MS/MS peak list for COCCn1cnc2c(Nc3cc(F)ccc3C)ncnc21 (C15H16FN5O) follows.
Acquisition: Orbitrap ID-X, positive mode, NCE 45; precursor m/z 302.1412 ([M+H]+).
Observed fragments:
302.1413 [22] C15H17FN5O+, 270.1153 [2] C14H13FN5+, 258.1148 [7] C13H13FN5+, 244.0991 [100] C12H11FN5+, 224.0931 [4] C12H10N5+, 59.0488 [23] C3H7O+
